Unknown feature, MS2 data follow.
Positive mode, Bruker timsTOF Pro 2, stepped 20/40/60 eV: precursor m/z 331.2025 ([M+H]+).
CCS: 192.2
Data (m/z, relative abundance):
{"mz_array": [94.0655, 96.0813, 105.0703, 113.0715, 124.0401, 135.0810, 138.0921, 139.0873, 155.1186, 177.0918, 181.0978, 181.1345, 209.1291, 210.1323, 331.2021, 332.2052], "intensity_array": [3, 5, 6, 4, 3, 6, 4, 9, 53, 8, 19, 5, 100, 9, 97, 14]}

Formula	C19H26N2O3
Smiles	C1NC(=O)CC12CCN(C(=O)CCOc1ccc(C)c(C)c1)CC2
Name	8-[3-(3,4-dimethylphenoxy)propanoyl]-2,8-diazaspiro[4.5]decan-3-one
